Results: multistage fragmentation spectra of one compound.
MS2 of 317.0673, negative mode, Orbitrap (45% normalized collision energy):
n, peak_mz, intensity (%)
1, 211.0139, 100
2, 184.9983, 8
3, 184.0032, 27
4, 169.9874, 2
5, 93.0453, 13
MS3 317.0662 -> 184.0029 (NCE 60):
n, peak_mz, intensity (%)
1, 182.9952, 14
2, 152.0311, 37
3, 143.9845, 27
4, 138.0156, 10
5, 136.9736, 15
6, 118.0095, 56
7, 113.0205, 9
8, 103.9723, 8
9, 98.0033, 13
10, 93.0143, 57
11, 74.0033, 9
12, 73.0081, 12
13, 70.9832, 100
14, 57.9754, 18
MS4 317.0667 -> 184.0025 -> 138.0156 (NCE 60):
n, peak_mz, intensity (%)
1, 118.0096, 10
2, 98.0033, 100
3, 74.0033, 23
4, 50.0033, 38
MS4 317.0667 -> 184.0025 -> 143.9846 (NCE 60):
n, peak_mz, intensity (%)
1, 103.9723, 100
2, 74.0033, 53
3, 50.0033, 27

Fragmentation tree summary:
C15H11F2N4S- -(C7H7N3)-> C8H4F2NS- -(CH2S)-> C7H2F2N-
C15H11F2N4S- -(C7H7N3)-> C8H4F2NS- -(C2H2N)-> C6H2F2S-
adduct: [M-H]-
formula: C15H12F2N4S
smiles: Fc1cc(F)c2nc(NC3CN(c4ccccn4)C3)sc2c1
